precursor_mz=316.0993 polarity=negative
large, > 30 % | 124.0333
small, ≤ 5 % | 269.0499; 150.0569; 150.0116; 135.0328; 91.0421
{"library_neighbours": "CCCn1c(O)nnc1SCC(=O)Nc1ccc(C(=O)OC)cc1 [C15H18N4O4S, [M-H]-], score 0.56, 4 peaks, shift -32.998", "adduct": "[M-H]-", "candidate_formulas": "C17H16FNO4 (+0.8 ppm), C20H15NO3 (+4.4 ppm), C10H13F2N7O3 (+5.6 ppm), C10H21FNO7P (+8.2 ppm), C9H17F2N3O7 (+9.8 ppm); 54 CHNOPSFCl formulas within 10 ppm", "formula": "C17H16FNO4", "precursor_ion": "C17H15FNO4-", "fragments": "124.0333 C7H5FO-", "groups": "ester, amide, methoxy, benzene ring, aryl fluoride", "smiles": "O=C(Cc1ccc(OC)c(F)c1)Nc1ccc(C(=O)OC)cc1", "instrument": "Bruker timsTOF Pro 2", "collision_energy": "40 eV", "ccs": "192.1"}
